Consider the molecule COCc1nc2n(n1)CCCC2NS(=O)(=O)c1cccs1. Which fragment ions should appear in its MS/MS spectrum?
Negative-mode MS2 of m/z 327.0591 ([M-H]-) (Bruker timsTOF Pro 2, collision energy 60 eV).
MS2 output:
mz,intensity,formula
161.9678,20,C4H4NO2S2-
112.0520,97,C4H6N3O-
82.9964,67,C4H3S-
82.0438,10,
82.0418,17,C3H4N3-
81.0333,11,
80.0259,100,C3H2N3-
77.9658,52,NO2S-
